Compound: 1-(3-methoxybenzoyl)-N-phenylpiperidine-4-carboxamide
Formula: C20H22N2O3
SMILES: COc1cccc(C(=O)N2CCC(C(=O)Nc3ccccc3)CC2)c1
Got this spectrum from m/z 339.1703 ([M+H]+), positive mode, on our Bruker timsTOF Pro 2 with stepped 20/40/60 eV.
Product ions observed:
# major, >30%
107.0494 [C7H7O+], 135.0445 [C8H7O2+]
# moderate, 5-30%
77.0386 [C6H5+], 92.0257 [C6H4O+], 218.1178 [C13H16NO2+], 246.1129 [C14H16NO3+], 339.1706 [C20H23N2O3+]
# minor, <5%
79.0542 [C6H7+], 121.0651, 144.0811 [C10H10N+], 187.1236 [C12H15N2+]
Collision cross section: 186.1
